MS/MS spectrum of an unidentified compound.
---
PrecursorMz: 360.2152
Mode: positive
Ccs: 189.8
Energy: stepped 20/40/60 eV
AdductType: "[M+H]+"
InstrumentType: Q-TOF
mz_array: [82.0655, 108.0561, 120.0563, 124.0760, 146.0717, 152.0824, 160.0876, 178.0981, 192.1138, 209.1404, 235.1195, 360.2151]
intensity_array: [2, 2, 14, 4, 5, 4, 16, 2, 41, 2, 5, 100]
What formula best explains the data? C17H25N7O2. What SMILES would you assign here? COC1CC(CNC(=O)c2nnn(C(C)C)c2C)N(c2ccncn2)C1.
